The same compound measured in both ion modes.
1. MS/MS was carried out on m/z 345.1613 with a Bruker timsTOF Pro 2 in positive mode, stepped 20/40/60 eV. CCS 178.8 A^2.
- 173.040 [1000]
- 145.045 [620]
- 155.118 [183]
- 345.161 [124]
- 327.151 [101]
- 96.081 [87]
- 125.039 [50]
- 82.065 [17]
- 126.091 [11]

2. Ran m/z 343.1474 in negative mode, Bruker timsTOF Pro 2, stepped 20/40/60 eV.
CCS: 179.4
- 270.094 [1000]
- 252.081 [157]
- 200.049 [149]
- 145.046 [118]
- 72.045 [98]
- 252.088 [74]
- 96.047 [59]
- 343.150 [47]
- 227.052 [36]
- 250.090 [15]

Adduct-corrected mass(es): 344.1540 from 345.1613 as [M+H]+, 344.1547 from 343.1474 as [M-H]-.
1. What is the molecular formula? C19H21FN2O3
2. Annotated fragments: from the [M+H]+ precursor, 327.151 C19H20FN2O2+; 173.040 C11H6FO+; 155.118 C8H15N2O+; 145.045 C10H6F+; 96.081 C6H10N+
3. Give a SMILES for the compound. c1ccc2c(F)ccc(C(=O)N3CCCC(O)(CC(=O)NC)C3)c2c1
